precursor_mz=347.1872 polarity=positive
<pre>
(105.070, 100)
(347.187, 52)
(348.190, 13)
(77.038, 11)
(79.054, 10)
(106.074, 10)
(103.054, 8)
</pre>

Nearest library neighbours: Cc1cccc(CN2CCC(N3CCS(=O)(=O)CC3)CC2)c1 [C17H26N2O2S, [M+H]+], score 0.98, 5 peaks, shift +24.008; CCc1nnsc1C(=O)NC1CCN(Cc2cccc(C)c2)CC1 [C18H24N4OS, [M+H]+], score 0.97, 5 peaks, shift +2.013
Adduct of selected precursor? [M+H]+
Which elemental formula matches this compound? C21H22N4O
Determine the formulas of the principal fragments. 105.070 C8H9+; 103.054 C8H7+; 79.054 C6H7+; 77.038 C6H5+
Compound: 2-butyl-6-[(3-methylphenyl)methyl]-5H,6H-[1,2,4]triazolo[1,5-c]quinazolin-5-one
Best-matching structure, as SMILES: CCCCc1nc2c3ccccc3n(Cc3cccc(C)c3)c(=O)n2n1
Instrument: Bruker timsTOF Pro 2
Collision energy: 20/40/60 eV combined
Collision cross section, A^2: 190.0
